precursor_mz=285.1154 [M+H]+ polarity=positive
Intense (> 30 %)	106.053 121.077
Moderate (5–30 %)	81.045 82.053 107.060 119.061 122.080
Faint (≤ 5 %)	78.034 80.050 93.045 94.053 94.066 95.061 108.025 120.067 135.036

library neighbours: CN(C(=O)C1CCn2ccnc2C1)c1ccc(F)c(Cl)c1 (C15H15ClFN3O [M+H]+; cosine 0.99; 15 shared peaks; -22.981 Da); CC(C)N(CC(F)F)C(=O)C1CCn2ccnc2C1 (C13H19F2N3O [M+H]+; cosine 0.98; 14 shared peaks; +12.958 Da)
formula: C15H13FN4O
fragments: 135.036 C7H4FN2+; 106.053 C6H6N2+; 95.061 C5H7N2+; 82.053 C4H6N2+; 81.045 C4H5N2+
smiles: N#Cc1cc(NC(=O)C2CCn3ccnc3C2)ccc1F
instrument: Bruker timsTOF Pro 2
collision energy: 60 eV
ccs: 171.9
